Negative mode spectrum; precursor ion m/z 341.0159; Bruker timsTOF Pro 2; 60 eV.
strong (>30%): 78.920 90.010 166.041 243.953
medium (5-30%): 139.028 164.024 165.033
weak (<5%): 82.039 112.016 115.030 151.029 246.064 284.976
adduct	[M-H]-
formula	C14H11BrN6
smiles	c1(NCc2ncn(C)n2)c(C#N)cnc2c(Br)cccc12
